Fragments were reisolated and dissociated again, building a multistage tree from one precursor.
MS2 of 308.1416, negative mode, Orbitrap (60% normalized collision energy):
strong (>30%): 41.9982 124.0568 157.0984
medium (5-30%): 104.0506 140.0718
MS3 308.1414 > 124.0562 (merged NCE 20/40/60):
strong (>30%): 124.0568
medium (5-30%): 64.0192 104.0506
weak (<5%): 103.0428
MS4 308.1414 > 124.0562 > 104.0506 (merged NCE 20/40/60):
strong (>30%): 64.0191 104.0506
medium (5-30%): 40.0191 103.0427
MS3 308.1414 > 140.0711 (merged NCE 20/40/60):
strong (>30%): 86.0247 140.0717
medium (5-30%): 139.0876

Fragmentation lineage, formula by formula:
C15H19FN3O3- -(C8H12N2O3)-> C7H7FN- -(FH)-> C7H6N-
C15H19FN3O3- -(C8H9FN2O)-> C7H10NO2-
Adduct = [M-H]-
Formula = C15H20FN3O3
Smiles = Cc1cc(F)cc(NC(=O)NC2CCN(CC(=O)O)CC2)c1
